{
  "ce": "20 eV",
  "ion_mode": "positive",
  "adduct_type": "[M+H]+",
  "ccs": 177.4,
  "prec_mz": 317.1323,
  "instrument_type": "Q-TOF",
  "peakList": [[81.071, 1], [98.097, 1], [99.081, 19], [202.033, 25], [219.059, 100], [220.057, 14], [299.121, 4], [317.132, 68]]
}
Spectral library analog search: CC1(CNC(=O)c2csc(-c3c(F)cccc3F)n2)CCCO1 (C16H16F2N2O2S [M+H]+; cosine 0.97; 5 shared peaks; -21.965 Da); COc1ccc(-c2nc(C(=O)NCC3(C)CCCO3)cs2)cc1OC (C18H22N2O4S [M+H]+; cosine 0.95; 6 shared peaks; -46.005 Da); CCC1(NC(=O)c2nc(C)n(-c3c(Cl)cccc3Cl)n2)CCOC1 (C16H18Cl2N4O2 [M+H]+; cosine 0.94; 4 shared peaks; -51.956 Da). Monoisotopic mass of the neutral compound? 316.1245. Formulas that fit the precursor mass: C17H20N2O2S (+1.5 ppm), C12H15F3N6O (-2.9 ppm), C9H25ClN6S2 (-6.5 ppm), C9H16F4N6O2 (-6.5 ppm), C18H21O3P (+6.9 ppm); 52 CHNOPSFCl formulas within 10 ppm. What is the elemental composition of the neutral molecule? C17H20N2O2S. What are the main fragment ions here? 299.121 C17H19N2OS+; 219.059 C11H11N2OS+; 202.033 C11H8NOS+; 99.081 C6H11O+. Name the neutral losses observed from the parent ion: H2O (water) to 299.121. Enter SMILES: Cc1ccccc1-c1nc(C(=O)NCC2(C)CCCO2)cs1. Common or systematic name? N-[(2-methyloxolan-2-yl)methyl]-2-(2-methylphenyl)-1,3-thiazole-4-carboxamide.
